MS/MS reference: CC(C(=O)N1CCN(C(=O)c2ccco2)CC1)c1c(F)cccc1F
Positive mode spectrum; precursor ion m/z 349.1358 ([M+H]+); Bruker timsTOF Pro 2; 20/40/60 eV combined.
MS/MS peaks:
181.0981[100]|141.0520[78] [C8H7F2+]|95.0136[49]|138.0558[29]|101.0393[28]|121.0457[24]|349.1364[14] [C18H19F2N2O3+]|164.0713[6]|75.0233[4] [C6H3+]|129.0454[2].
CCS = 177.4
